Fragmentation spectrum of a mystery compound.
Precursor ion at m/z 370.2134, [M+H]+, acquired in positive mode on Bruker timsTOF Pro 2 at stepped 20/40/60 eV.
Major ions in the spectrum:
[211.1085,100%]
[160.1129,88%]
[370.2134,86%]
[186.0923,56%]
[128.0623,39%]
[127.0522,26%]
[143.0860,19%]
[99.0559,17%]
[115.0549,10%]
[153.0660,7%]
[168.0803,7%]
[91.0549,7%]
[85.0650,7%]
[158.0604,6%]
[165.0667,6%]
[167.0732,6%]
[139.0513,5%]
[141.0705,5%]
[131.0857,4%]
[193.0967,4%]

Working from [M+H]+: M = 370.2134 - 1.0073 = 369.2061 Da.
10 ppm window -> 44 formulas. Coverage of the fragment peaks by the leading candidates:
C14H27N9OS +0.5 ppm, 96%
C21H27N3O3 +2.4 ppm, 94%
C15H28N7O2P +5.2 ppm, 92%
C14H24FN9O2 +6.6 ppm, 92%
Tied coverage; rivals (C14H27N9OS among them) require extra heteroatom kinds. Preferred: C21H27N3O3, +2.4 ppm, RDBE 10.
Working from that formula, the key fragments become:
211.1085 C10H15N2O3+, loss of C11H13N
186.0923 C12H12NO+, loss of C9H16N2O2
160.1129 C11H14N+, loss of C10H14N2O3
143.0860 C11H11+, loss of C10H17N3O3
128.0623 C10H8+, loss of C11H20N3O3
115.0549 C9H7+, loss of C12H21N3O3
99.0559 C4H7N2O+, loss of C17H21NO2
Which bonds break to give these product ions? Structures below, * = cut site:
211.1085 *C(=O)NC1CCN(C2CCOCC2)C1=O
186.0923 *C(=O)N1CCC=C(c2ccccc2)C1
160.1129 *N1CCC=C(c2ccccc2)C1
143.0860 *CCC=C(C*)c1ccccc1
The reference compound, C1COCCC1N1CCC(NC(=O)N2CCC=C(c3ccccc3)C2)C1=O, has the formula C21H27N3O3.
